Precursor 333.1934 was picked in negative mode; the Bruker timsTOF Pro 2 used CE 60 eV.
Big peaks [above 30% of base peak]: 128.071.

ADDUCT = [M-H]-
FORMULA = C17H26N4O3
GROUPS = carboxylic acid; urea; pyrrolidine; pyrazole
SMILES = Cn1cc(NC(=O)N2CCC(C)(C(=O)O)C2)c(C2CCCCC2)n1
NAME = 1-[(3-cyclohexyl-1-methyl-1H-pyrazol-4-yl)carbamoyl]-3-methylpyrrolidine-3-carboxylic acid
